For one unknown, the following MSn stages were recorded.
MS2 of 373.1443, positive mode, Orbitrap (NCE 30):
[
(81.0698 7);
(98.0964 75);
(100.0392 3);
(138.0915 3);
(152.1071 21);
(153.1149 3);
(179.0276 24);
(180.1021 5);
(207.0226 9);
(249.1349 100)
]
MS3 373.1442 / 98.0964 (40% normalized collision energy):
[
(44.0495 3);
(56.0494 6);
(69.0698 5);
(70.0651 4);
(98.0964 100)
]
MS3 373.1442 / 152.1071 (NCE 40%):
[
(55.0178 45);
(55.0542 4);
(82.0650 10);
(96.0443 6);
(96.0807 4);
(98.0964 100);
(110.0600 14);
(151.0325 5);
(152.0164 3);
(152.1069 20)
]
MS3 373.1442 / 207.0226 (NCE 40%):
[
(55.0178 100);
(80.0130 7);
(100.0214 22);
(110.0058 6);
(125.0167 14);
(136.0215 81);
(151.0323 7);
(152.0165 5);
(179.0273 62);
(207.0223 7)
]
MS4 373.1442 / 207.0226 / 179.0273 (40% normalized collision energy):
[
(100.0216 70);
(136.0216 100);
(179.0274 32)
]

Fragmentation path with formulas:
C17H21N6O2S+, minus C11H9N5O2S gives C6H12N+
C17H21N6O2S+, minus C8H7N5OS gives C9H14NO+
1. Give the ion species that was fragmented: [M+H]+
2. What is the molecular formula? C17H20N6O2S
3. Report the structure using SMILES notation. O=C(CCc1nc(-c2cccs2)no1)N1CCC(Cn2ccnn2)CC1
